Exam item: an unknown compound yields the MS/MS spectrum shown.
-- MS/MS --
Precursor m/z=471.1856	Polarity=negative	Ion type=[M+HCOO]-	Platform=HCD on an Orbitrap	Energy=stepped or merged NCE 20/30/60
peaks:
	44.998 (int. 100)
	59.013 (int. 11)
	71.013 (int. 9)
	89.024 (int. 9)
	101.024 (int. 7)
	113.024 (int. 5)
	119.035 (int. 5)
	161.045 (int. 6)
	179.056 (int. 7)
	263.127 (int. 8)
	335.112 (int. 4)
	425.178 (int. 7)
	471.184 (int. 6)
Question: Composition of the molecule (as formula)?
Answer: C21H30O9
Question: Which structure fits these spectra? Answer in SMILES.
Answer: C1C(OC2OC(CO)C(O)C(O)C2O)C(=C)C2C3OC(=O)C(=C)C3CCC(C)(O)C12
Question: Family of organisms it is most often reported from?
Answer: Asteraceae
